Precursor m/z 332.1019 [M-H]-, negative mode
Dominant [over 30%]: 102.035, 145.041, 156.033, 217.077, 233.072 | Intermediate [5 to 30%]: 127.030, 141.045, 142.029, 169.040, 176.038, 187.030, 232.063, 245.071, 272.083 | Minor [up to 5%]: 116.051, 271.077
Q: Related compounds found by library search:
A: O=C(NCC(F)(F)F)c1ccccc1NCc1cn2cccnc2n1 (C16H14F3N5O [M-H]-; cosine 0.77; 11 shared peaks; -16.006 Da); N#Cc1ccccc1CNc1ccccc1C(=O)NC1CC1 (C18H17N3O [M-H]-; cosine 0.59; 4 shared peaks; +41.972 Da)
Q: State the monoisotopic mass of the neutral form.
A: 333.1089
Q: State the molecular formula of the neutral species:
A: C17H14F3N3O
Q: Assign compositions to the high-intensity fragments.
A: 245.071 C16H9N2O-; 233.072 C15H9N2O-; 217.077 C15H9N2-; 145.041 C8H5N2O-; 102.035 C7H4N-
Q: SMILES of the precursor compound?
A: N#Cc1ccccc1CNc1ccccc1C(=O)NCC(F)(F)F
Q: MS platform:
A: Bruker timsTOF Pro 2
Q: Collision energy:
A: 40 eV
Q: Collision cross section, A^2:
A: 172.9
